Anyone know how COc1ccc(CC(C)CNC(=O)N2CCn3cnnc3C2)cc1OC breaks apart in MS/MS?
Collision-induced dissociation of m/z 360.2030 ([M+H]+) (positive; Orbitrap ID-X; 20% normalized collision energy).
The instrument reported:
{101.070; 6 C4H9N2O+ | 125.082; 24 C5H9N4+ | 239.175; 5 C13H23N2O2+ | 360.203; 100 C18H26N5O3+}
